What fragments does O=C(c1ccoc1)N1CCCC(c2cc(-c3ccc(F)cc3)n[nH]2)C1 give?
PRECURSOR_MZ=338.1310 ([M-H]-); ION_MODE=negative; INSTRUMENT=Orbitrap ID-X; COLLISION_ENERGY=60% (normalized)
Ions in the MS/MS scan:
Dominant, >30%: m/z 244.124, 175.066
Intermediate, 5-30%: m/z 242.108, 215.098, 206.048, 200.074, 187.066, 174.059, 110.024, 67.018, 41.998
